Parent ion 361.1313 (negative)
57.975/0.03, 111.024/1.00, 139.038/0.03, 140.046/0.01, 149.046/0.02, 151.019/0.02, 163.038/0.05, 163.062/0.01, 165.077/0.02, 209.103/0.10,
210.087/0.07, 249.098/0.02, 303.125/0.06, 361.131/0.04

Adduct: [M-H]-
Neutral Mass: 362.1390
Formula: C17H19FN4O4
Precursor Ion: C17H18FN4O4-
Smiles: Cn1ncc(NC(=O)COc2ccc(F)cc2)c(N2CCOCC2)c1=O
Instrument: Orbitrap ID-X
Collision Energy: NCE 45%
